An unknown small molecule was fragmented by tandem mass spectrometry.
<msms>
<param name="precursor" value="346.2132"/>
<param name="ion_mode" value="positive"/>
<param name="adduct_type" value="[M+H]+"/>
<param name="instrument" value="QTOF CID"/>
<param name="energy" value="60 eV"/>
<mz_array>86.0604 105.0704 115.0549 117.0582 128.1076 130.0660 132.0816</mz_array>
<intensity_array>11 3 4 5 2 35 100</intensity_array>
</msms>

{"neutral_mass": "345.2052", "precursor_ion": "C19H28N3O3+", "formula": "C19H27N3O3", "rdbe": "8", "groups": "amide; tertiary amine; benzene ring; morpholine", "smiles": "CC(=O)N1Cc2ccccc2CC1C(=O)NCC(C)N1CCOCC1", "name": "(3S)-2-acetyl-N-[2-(morpholin-4-yl)propyl]-1,2,3,4-tetrahydroisoquinoline-3-carboxamide"}
